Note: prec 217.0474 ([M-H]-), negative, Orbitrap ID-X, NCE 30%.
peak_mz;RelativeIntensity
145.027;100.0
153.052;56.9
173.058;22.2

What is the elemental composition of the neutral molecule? C10H9F3O2
Structure, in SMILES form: CC(C(=O)O)c1ccc(C(F)(F)F)cc1
